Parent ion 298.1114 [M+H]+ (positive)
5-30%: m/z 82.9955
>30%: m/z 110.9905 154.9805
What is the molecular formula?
C14H19NO4S
What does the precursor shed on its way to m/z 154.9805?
C8H17NO
Putative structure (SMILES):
CC(C)COC1CCN(C(=O)c2ccc(C(=O)O)s2)C1
Library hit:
5-[3-(2-methylpropoxy)pyrrolidine-1-carbonyl]thiophene-2-carboxylic acid
MS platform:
Bruker timsTOF Pro 2
Energy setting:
60 eV
Collision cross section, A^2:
171.3
